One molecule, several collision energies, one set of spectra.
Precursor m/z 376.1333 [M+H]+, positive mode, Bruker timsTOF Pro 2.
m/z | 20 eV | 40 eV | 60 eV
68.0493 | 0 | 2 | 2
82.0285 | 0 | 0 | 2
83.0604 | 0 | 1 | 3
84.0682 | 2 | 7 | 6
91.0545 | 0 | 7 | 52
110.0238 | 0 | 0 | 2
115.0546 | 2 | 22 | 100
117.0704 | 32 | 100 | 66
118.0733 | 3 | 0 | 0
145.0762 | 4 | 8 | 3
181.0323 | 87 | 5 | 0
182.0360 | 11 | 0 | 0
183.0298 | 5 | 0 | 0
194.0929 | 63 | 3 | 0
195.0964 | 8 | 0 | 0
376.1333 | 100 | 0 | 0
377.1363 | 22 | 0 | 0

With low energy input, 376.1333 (C18H22N3O4S+) is the prominent product ion; with high energy input, 115.0546 (C9H7+) is.
- Predicted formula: C18H21N3O4S
- Top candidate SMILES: o1nc(C)cc1C(=O)N1CCN(S(=O)(=O)c2ccc3c(c2)CCC3)CC1
